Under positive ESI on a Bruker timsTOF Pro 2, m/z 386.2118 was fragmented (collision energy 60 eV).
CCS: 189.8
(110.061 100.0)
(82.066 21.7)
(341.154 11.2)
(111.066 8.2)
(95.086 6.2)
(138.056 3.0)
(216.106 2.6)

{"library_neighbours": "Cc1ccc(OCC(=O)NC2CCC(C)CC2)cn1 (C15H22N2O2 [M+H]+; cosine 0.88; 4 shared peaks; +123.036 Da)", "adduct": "[M+H]+", "formula": "C18H31N3O4S", "smiles": "CN(C)CCN1CC(C(=O)N2CCS(=O)(=O)C3(CCCCC3)C2)CC1=O"}
